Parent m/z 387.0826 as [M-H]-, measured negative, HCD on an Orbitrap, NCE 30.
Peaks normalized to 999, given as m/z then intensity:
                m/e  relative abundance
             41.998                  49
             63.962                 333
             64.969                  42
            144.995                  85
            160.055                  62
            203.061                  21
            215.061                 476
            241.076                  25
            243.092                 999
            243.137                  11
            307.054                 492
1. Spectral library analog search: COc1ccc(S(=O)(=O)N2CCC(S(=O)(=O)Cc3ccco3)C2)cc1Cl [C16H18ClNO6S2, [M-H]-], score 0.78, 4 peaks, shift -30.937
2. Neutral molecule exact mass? 388.0893
3. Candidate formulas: C19H17FN2O4S (+1.5 ppm), C21H19Cl2FN2 (-2.7 ppm), C19H20N2O3S2 (-4.3 ppm); 92 CHNOPSFCl formulas within 5 ppm
4. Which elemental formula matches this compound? C19H17FN2O4S
5. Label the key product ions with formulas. 307.054 C17H11N2O2S-, 41.998 CNO-
6. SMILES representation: O=C(c1cc(-c2ccc(F)cc2)c[nH]1)N1CC(S(=O)(=O)Cc2ccco2)C1
